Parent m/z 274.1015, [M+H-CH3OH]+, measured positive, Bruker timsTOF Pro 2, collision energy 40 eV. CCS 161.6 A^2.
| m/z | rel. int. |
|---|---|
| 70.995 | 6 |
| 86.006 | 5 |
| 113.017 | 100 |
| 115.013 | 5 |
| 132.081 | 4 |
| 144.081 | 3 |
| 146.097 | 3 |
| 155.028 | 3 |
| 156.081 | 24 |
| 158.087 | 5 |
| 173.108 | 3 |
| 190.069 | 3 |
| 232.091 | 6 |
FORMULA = C15H19N3O2S
SMILES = COC(C)c1cccc(NCc2csc(NC(C)=O)n2)c1
